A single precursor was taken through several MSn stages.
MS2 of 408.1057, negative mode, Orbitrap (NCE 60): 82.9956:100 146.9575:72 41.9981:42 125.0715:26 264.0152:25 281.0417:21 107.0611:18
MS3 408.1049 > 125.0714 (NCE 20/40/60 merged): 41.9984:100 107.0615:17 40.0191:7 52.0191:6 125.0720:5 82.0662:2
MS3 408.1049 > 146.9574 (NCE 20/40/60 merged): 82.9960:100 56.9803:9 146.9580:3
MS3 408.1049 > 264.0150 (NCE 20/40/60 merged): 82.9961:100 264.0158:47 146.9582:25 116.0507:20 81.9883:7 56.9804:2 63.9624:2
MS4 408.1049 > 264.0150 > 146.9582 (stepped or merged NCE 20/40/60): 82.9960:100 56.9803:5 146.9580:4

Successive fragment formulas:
C18H22N3O4S2- -(C12H13NO3S2)-> C6H9N2O-
C18H22N3O4S2- -(C14H19N3O2)-> C4H3O2S2-
C18H22N3O4S2- -(C6H12N2O2)-> C12H10NO2S2- -(C8H7N)-> C4H3O2S2-
1. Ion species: [M-H]-
2. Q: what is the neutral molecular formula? C18H23N3O4S2
3. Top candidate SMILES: CC(NC(=O)CCCCC(N)=O)c1ccccc1NS(=O)(=O)c1cccs1
